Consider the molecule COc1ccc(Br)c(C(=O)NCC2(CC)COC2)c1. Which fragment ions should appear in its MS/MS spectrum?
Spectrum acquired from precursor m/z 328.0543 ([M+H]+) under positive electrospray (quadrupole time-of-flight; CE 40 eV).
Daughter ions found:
strong (>30%): 212.956 [C8H6BrO2+]
medium (5-30%): 169.937 [C6H3BrO+] 184.961 [C7H6BrO+]
weak (<5%): 78.047 [C6H6+] 154.950 [C6H4Br+] 171.952 [C6H5BrO+] 186.976 [C7H8BrO+]
